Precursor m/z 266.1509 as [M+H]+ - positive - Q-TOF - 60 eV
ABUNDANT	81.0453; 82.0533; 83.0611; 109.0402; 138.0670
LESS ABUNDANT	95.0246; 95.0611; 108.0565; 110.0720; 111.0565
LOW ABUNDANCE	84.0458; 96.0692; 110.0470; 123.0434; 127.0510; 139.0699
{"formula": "C13H19N3O3", "smiles": "Cn1cncc1C(=O)N(CC(=O)O)C1CCCCC1"}
